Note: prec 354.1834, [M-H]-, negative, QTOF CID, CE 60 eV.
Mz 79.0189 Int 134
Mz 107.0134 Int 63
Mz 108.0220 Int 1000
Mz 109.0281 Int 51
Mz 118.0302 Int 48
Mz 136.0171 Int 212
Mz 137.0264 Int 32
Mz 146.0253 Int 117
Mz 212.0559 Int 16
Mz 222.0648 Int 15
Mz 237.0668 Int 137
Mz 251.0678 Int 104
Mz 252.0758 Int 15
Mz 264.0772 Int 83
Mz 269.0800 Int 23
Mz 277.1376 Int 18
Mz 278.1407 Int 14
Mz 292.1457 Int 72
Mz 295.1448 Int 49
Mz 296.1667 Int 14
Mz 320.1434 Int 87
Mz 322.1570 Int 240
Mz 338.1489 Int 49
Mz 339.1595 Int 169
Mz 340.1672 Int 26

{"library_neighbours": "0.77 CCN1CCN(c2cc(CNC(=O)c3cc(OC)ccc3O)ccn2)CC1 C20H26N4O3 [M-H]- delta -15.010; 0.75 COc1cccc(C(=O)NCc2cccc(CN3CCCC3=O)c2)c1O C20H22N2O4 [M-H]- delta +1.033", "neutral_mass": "355.1896", "formula": "C20H25N3O3", "rdbe": "10", "smiles": "COc1ccc(O)c(C(=O)NCc2ccc(N3CCC(C)CC3)nc2)c1"}
